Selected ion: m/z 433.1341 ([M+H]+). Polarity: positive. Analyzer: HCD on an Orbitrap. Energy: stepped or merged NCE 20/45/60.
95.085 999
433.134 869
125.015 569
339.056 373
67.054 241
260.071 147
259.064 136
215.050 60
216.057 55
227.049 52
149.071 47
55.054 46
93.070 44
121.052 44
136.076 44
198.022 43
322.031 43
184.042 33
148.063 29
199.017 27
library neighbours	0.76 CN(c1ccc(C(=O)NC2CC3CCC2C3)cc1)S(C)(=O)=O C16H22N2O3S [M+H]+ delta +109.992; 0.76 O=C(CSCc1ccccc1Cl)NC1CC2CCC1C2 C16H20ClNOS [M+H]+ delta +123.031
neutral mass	432.1274
formula	C22H25ClN2O3S
precursor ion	C22H26ClN2O3S+
diagnostic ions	125.015 = chlorobenzyl
rdbe	11
groups	amide, aniline nitrogen, sulfonamide, benzene ring, aryl chloride
smiles	CS(=O)(=O)N(Cc1ccccc1Cl)c1ccc(C(=O)NC2CC3CCC2C3)cc1
